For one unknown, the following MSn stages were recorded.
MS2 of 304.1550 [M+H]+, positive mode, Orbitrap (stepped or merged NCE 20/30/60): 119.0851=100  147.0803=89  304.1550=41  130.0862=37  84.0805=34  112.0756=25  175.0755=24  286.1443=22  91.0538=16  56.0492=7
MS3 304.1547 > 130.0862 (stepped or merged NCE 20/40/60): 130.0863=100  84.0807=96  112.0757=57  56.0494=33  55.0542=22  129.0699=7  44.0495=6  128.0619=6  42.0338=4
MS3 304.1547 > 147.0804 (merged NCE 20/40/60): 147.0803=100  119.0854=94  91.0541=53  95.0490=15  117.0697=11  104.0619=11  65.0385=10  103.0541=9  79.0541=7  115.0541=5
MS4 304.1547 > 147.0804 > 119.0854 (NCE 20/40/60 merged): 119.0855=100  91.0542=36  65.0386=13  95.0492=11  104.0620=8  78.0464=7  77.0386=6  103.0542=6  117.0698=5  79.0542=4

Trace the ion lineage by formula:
C17H22NO4+ -(C11H10O2)-> C6H12NO2+
C17H22NO4+ -(C7H11NO3)-> C10H11O+ -(CO)-> C9H11+
FORMULA: C17H21NO4
SMILES: Cc1cc2c(cc1C)OC(C(=O)N1CCCC(C(=O)O)C1)C2
